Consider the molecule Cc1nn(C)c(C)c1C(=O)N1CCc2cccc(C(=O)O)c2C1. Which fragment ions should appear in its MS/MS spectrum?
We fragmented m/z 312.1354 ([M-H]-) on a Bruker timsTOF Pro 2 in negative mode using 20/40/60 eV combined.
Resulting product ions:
# m/z (Th);Rel. Int.;label
103.054;6;C8H7-
109.076;20;C6H9N2-
130.066;6;C9H8N-
147.045;5;C9H7O2-
158.061;4;C10H8NO-
162.068;4;C8H8N3O-
251.119;3;C16H15N2O-
268.146;100;C16H18N3O-
312.135;61;C17H18N3O3-
Collision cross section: 194.9
